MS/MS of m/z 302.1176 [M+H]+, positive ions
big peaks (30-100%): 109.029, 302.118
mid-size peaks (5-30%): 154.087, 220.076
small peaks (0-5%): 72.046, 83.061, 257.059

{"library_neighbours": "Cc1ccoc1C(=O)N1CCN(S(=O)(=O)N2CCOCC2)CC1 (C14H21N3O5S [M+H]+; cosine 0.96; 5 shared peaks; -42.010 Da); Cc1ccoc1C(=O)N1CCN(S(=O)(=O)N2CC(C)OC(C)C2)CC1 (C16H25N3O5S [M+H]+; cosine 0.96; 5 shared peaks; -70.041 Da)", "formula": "C12H19N3O4S", "smiles": "Cc1ccoc1C(=O)N1CCN(S(=O)(=O)N(C)C)CC1", "instrument": "Bruker timsTOF Pro 2", "collision_energy": "20 eV", "ccs": "161.8"}
